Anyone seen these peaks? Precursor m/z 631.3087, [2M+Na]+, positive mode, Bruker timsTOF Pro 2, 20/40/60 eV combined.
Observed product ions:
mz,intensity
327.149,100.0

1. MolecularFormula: C17H21FN2O2
